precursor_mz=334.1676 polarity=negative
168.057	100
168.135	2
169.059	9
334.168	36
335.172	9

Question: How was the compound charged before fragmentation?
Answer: [M-H]-
Question: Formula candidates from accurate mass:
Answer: C19H21N5O (+0.8 ppm), C16H22FN5O2 (-2.6 ppm), C14H27FN3O3P (-7.5 ppm), C16H25N5OS (-9.3 ppm); 28 CHNOPSFCl formulas within 10 ppm
Question: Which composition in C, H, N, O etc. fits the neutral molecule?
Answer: C19H21N5O
Question: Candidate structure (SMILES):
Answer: COCCn1nc(C)c(CNc2cc(C#N)nc3ccccc23)c1C
Question: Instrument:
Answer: Bruker timsTOF Pro 2
Question: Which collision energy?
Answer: 20 eV
Question: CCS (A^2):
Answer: 187.7
